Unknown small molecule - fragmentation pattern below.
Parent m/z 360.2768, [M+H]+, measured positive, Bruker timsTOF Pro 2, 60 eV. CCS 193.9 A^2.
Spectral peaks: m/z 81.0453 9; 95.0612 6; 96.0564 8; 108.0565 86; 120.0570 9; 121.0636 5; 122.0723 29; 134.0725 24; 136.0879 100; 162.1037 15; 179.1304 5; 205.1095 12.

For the [M+H]+ case the neutral comes to 360.2768 - 1.0073 = 359.2695 Da.
Entry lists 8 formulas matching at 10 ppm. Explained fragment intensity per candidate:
C17H34FN5O2 -0.4 ppm, 11%
C18H38N3O2P -1.8 ppm, 13%
C20H33N5O +2.8 ppm, 100%
C19H37NO5 +6.5 ppm, 8%
Since C20H33N5O explains more fragment intensity than any rival, it was chosen (+2.8 ppm, RDBE 7).
The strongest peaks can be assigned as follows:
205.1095 C10H13N4O+, loss of C10H21N
162.1037 C9H12N3+, loss of C11H22N2O
136.0879 C7H10N3+, loss of C13H24N2O
134.0725 C7H8N3+, loss of C13H26N2O
122.0723 C6H8N3+, loss of C14H26N2O
120.0570 C6H6N3+, loss of C14H28N2O
108.0565 C5H6N3+, loss of C15H28N2O
96.0564 C4H6N3+, loss of C16H28N2O
81.0453 C4H5N2+, loss of C16H29N3O
Matched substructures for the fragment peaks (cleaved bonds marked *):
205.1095 *C(=O)N1CCCN(c2cccnn2)CC1
162.1037 *CCCN(CC*)c1cccnn1
96.0564 *N(*)c1cccnn1
81.0453 *c1cccnn1
Taken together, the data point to CCCCC1CCC(NC(=O)N2CCCN(c3cccnn3)CC2)CC1 (C20H33N5O).
